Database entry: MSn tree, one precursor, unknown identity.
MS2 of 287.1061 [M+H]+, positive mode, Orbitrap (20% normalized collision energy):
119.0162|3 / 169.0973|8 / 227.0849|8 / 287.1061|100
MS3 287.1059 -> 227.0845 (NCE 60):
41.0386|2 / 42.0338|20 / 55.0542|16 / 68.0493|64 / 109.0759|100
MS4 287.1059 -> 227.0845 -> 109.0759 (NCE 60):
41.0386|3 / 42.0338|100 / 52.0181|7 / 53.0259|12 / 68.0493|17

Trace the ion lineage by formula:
C12H19N2O4S+ -(C2H4O2)-> C10H15N2O2S+ -(C4H6O2S)-> C6H9N2+
Formula	C12H18N2O4S
Smiles	C(Cc1c(C)nn(C2CCS(=O)(=O)C2)c1C)C(=O)O
